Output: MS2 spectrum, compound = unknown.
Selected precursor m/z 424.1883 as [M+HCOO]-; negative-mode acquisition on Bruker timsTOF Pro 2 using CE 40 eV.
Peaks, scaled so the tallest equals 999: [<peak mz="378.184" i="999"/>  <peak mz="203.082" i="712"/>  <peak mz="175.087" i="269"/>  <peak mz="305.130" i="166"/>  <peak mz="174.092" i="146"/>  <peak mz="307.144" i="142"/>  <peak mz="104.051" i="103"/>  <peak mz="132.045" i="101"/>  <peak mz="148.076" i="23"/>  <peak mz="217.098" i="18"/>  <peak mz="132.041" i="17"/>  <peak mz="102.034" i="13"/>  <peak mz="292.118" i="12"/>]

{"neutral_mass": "379.1896", "precursor_ion": "C23H26N3O5-", "fragments": "378.184 C22H24N3O3-, 305.130 C19H17N2O2-, 203.082 C11H11N2O2-, 175.087 C10H11N2O-, 174.092 C11H12NO-", "neutral_losses": "CH2O2 (formic acid from the adduct) to 378.184", "formula": "C22H25N3O3", "rdbe": "12", "groups": "amide; lactam; benzene ring", "smiles": "CCNC(=O)c1cccc(CNC(=O)c2ccc3c(c2)C(C)(C)C(=O)N3C)c1"}
